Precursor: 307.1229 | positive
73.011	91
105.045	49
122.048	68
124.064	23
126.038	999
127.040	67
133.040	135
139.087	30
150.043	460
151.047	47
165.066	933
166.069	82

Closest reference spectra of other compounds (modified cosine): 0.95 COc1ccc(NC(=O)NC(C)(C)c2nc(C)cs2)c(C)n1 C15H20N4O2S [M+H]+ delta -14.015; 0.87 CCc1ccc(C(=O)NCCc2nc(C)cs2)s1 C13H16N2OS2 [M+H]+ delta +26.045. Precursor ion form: [M+H]+. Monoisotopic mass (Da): 306.1150. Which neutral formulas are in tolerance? C14H18N4O2S (+1.9 ppm), C8H21Cl2FN6O (+6.0 ppm), C7H21ClFN6O2P (+6.6 ppm), C18H20ClFO (-10.0 ppm); 44 CHNOPSFCl formulas within 10 ppm. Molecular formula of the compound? C14H18N4O2S. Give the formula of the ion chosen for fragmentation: C14H19N4O2S+. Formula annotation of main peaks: 165.066 C8H9N2O2+, 150.043 C7H6N2O2+, 133.040 C7H5N2O+, 126.038 C6H8NS+, 122.048 C6H6N2O+, 105.045 C6H5N2+. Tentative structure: Cc1nc(OC)ccc1NC(=O)NC(C)c1ncc(C)s1. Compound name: 1-(6-methoxy-2-methylpyridin-3-yl)-3-[1-(5-methyl-1,3-thiazol-2-yl)ethyl]urea. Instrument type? Bruker timsTOF Pro 2. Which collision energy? 40 eV. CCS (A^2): 172.4.
